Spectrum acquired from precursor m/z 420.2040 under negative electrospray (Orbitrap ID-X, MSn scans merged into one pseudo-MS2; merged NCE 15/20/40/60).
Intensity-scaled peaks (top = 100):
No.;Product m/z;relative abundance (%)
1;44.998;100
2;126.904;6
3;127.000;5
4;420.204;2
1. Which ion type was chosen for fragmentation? [M+HCOO]-
2. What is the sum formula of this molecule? C22H25N5O
3. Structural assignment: Cc1cncn1C1CCN(C(=O)c2cn(CCCC#N)c3ccccc23)CC1
4. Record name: 4-{3-[4-(5-methyl-1H-imidazol-1-yl)piperidine-1-carbonyl]-1H-indol-1-yl}butanenitrile
